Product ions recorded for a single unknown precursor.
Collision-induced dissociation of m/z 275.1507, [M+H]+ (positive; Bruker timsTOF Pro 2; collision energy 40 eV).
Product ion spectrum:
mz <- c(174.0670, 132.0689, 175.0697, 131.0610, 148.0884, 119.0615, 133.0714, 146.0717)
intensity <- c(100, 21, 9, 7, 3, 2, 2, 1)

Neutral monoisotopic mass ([M+H]+): 275.1507 - 1.0073 = 274.1434 Da
Note: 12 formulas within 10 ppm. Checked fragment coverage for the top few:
C14H18N4O2 +1.6 ppm, 94%
C12H23N2O3P -4.4 ppm, 71%
C13H23ClN2O2 -5.0 ppm, 71%
Looks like C14H18N4O2 is the answer: fragments fit, +1.6 ppm, RDBE 8.
The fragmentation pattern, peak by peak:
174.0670 C9H8N3O+, loss of C5H11NO
148.0884 C8H10N3+, loss of C6H9NO2
132.0689 C8H8N2+, loss of C6H11N2O2
131.0610 C8H7N2+, loss of C6H12N2O2
Verdict: O=C(NCc1ccn2ccnc2c1)NC1CCCOC1 (formula C14H18N4O2).
